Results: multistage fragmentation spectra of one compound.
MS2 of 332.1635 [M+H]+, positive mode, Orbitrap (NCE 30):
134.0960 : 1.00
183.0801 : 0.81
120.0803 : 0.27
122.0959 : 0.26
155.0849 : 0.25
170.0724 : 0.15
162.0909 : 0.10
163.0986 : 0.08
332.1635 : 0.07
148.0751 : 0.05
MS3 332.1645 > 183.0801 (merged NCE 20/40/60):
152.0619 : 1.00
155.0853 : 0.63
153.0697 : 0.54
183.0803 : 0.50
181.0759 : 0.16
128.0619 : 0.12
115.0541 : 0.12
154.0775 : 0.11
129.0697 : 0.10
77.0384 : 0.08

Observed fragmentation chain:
C22H22NO2+ -(C9H11NO)-> C13H11O+
1. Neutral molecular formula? C22H21NO2
2. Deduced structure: Cc1cccc(NC(=O)COc2ccc(-c3ccccc3)cc2)c1C
